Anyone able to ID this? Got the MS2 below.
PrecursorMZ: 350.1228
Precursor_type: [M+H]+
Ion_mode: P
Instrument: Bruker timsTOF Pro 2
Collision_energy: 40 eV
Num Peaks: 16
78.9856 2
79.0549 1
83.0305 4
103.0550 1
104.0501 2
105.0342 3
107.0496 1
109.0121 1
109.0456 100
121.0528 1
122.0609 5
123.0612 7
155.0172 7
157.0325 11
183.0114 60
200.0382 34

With [M+H]+ as the ion type, we get M = 350.1228 - 1.0073 = 349.1155.
Formula: C18H20FNO3S, +2.1 ppm, RDBE 9 (one of 80 candidates at 10 ppm).
Fragment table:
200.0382 C8H10NO3S+, loss of C10H11F
183.0114 C8H7O3S+, loss of C10H14FN
123.0612 C8H8F+, loss of C10H13NO3S
109.0456 C7H6F+, loss of C11H15NO3S; fluorobenzyl
Parts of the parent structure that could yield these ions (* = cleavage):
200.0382 *NC(=O)c1cccc(S(C)(=O)=O)c1
183.0114 *C(=O)c1cccc(S(C)(=O)=O)c1
Output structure O=C(NCC(C)(C)c1ccccc1F)c1cccc(S(C)(=O)=O)c1, formula C18H20FNO3S.
